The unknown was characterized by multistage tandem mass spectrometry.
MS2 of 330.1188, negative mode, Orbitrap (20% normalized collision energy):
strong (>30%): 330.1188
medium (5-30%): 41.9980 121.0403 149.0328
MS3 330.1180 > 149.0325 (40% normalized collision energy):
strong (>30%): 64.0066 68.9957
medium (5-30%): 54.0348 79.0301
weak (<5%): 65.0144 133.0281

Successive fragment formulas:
C13H15F3N5O2- -(C8H11N3O2)-> C5H4F3N2-
ADDUCT: [M-H]-
FORMULA: C13H16F3N5O2
SMILES: COC(C(=O)NCc1cc(C(F)(F)F)nn1C)c1cnn(C)c1
